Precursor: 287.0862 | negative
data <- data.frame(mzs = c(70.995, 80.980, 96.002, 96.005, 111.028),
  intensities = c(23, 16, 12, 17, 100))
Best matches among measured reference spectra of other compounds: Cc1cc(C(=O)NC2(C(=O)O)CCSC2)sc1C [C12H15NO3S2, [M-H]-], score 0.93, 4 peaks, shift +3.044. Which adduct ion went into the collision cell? [M-H]-. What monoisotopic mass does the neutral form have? 288.0932. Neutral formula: C15H16N2O2S. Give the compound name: N-[4-(carbamoylmethyl)phenyl]-4,5-dimethylthiophene-2-carboxamide. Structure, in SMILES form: Cc1cc(C(=O)Nc2ccc(CC(N)=O)cc2)sc1C. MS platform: Bruker timsTOF Pro 2. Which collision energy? 60 eV. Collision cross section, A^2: 176.8.
